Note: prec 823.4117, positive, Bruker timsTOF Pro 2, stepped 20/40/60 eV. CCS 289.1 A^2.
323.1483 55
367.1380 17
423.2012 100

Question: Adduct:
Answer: [2M+Na]+
Question: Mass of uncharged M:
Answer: 400.2111
Question: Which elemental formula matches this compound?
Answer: C21H28N4O4
Question: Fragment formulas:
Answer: 367.1380 C17H20N4NaO4+, 323.1483 C16H20N4NaO2+
Question: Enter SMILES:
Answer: Cc1noc(-c2ccc(C(=O)NC3(C)CCN(C(=O)OC(C)(C)C)CC3)cc2)n1
